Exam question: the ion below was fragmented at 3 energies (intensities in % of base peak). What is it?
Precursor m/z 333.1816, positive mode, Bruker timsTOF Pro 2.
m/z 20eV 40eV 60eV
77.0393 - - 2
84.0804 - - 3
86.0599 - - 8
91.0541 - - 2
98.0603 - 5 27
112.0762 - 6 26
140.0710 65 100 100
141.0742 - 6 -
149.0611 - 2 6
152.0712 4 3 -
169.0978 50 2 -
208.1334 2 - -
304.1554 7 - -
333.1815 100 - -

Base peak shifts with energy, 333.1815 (C18H25N2O4+) first, then 140.0710 (C7H10NO2+) at the top of the ramp.
- Which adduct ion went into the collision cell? [M+H]+
- What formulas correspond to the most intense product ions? 169.0978 C8H13N2O2+, 140.0710 C7H10NO2+, 112.0762 C6H10NO+, 98.0603 C5H8NO+
- Neutral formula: C18H24N2O4
- Top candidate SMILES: CC1(C)Cc2cccc(OCCNC(=O)C3CCC(=O)NC3)c2O1
